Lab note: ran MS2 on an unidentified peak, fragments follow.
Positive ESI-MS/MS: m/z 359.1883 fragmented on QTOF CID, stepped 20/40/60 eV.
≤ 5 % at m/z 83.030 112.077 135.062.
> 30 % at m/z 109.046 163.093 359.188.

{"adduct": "[M+H]+", "formula": "C19H23FN4O2", "smiles": "COC1CN(C(=O)C2(Cc3cccc(F)c3)CCC2)CC1c1c[nH]nn1"}
